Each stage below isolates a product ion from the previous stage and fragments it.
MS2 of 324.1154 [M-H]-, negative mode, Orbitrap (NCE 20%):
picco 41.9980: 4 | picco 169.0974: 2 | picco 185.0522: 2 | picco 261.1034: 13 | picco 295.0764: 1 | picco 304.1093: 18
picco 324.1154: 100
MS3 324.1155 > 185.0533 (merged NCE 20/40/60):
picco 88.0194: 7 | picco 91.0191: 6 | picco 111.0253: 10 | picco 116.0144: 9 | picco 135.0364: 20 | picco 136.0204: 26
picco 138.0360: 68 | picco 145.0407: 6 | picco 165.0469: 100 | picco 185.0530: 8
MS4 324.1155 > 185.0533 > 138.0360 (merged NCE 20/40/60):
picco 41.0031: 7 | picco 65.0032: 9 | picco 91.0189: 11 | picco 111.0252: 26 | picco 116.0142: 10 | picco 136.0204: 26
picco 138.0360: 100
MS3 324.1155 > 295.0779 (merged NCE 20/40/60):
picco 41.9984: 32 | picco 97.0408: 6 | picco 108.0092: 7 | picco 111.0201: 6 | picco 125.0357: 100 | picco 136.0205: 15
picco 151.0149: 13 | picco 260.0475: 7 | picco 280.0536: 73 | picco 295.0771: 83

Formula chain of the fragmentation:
C15H16F2N3O3- -(C7H9NO2)-> C8H7F2N2O- -(CH2FN)-> C7H5FNO-
C15H16F2N3O3- -(C2H5)-> C13H11F2N3O3-
FORMULA	C15H17F2N3O3
SMILES	CCC1(CC)NC(=O)N(CC(=O)Nc2ccc(F)cc2F)C1=O
